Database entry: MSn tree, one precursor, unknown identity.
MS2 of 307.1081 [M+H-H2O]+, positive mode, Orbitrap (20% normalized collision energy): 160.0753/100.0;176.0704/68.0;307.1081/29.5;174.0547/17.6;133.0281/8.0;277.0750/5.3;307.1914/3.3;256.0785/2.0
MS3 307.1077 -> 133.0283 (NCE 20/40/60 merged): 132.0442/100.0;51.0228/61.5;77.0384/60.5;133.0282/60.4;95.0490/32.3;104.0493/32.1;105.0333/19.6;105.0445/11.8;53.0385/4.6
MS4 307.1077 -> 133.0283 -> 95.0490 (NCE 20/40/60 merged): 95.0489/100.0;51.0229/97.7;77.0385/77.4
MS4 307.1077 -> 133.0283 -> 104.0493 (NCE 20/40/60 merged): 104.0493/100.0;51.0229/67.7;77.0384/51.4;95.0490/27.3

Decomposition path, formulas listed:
C18H15N2O3+ -(C10H10N2O)-> C8H5O2+
FORMULA	C18H16N2O4
SMILES	c1cccc2c1C(O)N(CCN1C(=O)c3ccccc3C1O)C2=O
